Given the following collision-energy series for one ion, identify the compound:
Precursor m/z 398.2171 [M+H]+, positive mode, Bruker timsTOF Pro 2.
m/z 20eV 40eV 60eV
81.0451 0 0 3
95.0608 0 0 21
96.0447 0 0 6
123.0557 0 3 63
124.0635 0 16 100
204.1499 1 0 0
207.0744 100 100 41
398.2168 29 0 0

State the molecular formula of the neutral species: C19H26F3N5O. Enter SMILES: Cc1cccc(NCC2CCN(Cc3c(C)nn(C)c3OCC(F)(F)F)C2)n1.
